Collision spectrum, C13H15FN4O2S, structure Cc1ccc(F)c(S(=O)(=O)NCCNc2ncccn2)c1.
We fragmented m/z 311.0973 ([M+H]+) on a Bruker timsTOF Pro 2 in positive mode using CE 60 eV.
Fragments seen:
over 30%: 79.029 80.050 83.030 95.061 96.056 109.045 122.072
5 to 30%: 78.034 81.045 89.039 108.056
up to 5%: 120.056
Collision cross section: 164.8
